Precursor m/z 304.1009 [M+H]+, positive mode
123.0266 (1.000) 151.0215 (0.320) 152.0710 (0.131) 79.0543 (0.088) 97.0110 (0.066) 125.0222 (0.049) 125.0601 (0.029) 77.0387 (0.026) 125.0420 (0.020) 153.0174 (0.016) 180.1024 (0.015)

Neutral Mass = 303.0929
Formula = C16H17NO3S
Groups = amide, methoxy, benzene ring, thiophene
Smiles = COc1ccc(NC(=O)c2sccc2C2CC2)cc1OC
Instrument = Bruker timsTOF Pro 2
Collision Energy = 40 eV
Ccs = 169.3
